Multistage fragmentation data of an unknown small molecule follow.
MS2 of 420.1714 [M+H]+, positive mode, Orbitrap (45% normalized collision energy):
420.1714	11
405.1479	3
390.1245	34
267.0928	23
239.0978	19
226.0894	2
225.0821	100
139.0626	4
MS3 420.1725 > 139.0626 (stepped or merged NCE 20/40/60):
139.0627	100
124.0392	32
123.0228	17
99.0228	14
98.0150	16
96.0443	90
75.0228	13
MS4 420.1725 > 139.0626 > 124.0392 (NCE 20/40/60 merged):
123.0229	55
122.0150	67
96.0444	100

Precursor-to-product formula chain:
C24H23FN3O3+ -(C17H14FN2O)-> C7H9NO2+ -(CH3)-> C6H6NO2+
1. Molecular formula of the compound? C24H22FN3O3
2. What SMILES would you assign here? COc1ccc(OC)c(NC(=O)CCc2c(-c3ccc(F)cc3)nc3ccccn23)c1
